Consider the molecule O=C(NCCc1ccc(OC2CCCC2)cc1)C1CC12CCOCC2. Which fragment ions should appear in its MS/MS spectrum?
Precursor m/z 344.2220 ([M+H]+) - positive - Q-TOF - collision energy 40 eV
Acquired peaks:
STRONG (30-100%):
91.055, 93.071, 121.066
MEDIUM (5-30%):
77.039, 103.055, 189.128
WEAK (0-5%):
139.076
Collision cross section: 187.1
